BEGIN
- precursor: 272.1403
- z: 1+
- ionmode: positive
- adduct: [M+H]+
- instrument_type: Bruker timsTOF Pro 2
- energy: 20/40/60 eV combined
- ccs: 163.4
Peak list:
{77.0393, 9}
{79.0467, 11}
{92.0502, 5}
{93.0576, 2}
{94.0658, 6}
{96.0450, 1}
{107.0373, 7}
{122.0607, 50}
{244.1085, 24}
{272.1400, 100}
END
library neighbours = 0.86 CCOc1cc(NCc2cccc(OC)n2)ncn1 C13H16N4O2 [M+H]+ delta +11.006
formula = C15H17N3O2
neutral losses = C2H4 (ethylene) to 244.1085
groups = methoxy, pyridine, pyrimidine
smiles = COc1cccc(Cn2cnc(C3CCC3)cc2=O)n1
